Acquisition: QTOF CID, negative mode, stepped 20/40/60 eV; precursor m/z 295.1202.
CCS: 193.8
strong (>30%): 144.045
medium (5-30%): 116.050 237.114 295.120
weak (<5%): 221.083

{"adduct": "[M-H]-", "neutral_mass": "296.1273", "formula": "C16H16N4O2", "fragments": "237.114 C14H13N4-, 221.083 C13H9N4-, 144.045 C9H6NO-, 116.050 C8H6N-", "smiles": "Cc1cc(NC(=O)COc2cnc3ccccc3c2)n(C)n1"}
